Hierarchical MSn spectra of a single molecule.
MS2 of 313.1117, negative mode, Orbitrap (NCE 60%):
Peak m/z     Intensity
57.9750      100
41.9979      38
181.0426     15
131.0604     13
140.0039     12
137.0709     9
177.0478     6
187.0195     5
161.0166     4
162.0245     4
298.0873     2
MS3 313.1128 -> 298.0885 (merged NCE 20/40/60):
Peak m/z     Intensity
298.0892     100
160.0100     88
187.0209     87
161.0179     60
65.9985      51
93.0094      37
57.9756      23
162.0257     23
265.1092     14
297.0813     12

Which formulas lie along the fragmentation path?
C16H17N4OS- -(CH3)-> C15H14N4OS-
{"adduct": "[M-H]-", "formula": "C16H18N4OS", "class": "Benzimidazoles", "smiles": "CCCc1cc(=O)nc(SCc2nc3ccccc3n2C)[nH]1"}
